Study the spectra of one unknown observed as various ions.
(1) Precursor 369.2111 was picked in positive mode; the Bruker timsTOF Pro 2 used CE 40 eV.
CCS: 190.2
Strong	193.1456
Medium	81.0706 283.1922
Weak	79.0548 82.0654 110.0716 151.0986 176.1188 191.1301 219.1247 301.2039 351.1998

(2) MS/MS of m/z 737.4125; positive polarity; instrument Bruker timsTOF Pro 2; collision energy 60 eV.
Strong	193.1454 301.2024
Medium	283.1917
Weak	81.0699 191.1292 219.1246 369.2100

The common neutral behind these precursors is 368.2038 from 369.2111 as [M+H]+, 368.2026 from 737.4125 as [2M+H]+.
1. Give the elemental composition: C18H26F2N4O2
2. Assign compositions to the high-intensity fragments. from the [2M+H]+ precursor, 301.2024 C17H25N4O+; 283.1917 C17H23N4+; 219.1246 C11H15N4O+
3. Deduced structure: O=C(C1CCC(OC(F)F)CC1)N1CCC(c2nncn2C2CC2)CC1
